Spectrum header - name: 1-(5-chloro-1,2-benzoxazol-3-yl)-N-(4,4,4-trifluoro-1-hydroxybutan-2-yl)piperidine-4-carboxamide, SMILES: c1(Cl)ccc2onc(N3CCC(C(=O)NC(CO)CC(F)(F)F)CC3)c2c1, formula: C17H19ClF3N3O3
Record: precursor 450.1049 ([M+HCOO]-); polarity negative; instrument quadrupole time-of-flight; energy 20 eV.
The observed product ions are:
Ion m/z | 151.9892 | 278.0644 | 278.0737 | 384.0915 | 404.0999 | 405.0957 | 406.0845
norm. int. | 2 | 2 | 6 | 32 | 100 | 4 | 2
label | C7H3ClNO- | - | - | C17H17ClF2N3O3- | C17H18ClF3N3O3- | - | -
CCS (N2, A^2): 202.8
